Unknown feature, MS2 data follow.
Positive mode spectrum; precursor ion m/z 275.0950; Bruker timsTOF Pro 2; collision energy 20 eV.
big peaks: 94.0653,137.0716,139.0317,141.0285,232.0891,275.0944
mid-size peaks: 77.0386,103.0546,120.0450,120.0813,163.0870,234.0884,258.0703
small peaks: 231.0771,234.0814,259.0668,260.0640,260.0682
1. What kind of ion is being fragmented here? [M+H]+
2. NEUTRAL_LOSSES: H3N (ammonia) to 258.0703, CHNO (isocyanic acid) to 232.0891
3. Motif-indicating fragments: 77.0386 = phenyl
4. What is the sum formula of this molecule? C15H15ClN2O
5. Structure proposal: CC(Nc1cccc(C(N)=O)c1)c1ccccc1Cl
